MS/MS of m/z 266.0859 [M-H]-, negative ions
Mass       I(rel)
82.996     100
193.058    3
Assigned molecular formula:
C13H17NO3S
Name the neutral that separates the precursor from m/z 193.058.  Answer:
C3H5O2
Annotation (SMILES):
s1ccc(C(=O)N2CCCCC2CCC(=O)O)c1
Instrument:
Bruker timsTOF Pro 2
Energy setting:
40 eV
Collision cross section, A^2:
163.5
